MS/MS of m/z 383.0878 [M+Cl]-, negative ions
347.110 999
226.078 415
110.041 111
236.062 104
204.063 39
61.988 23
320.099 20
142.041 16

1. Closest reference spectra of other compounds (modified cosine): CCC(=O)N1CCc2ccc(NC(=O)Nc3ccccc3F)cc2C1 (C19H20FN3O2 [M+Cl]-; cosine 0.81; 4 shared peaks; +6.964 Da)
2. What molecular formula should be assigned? C20H14F2N4
3. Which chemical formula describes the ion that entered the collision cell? C20H14ClF2N4-
4. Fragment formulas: 347.110 C20H13F2N4-, 236.062 C14H7FN3-, 110.041 C6H5FN-
5. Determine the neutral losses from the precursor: ClH (hydrogen chloride) to 347.110
6. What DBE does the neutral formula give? 15
7. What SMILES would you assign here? Fc1ccc(Nc2nc3ccccc3nc2Nc2ccc(F)cc2)cc1
8. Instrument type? Orbitrap ID-X
9. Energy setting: NCE 15/20/60 merged
